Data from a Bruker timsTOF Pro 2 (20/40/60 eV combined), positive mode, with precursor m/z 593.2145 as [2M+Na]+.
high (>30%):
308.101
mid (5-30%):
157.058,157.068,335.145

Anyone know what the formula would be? C15H15N3O3. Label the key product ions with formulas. 308.101 C15H15N3NaO3+. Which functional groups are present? amide; urea; benzene ring; furan. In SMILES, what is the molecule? O=C1NCC(C(=O)NC(c2ccccc2)c2ccco2)N1. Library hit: N-[(furan-2-yl)(phenyl)methyl]-2-oxoimidazolidine-4-carboxamide.
